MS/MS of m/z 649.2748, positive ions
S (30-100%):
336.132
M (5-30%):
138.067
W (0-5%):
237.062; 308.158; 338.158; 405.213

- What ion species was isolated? [2M+Na]+
- How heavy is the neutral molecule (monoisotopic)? 313.1426
- Elemental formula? C17H19N3O3
- Annotated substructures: amide, benzene ring, furan
- Inferred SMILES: CCc1ccc2occ(-c3nc(C(C)(C)NC(C)=O)no3)c2c1
- MS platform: Bruker timsTOF Pro 2
- CE: 60 eV
- Collision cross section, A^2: 241.5
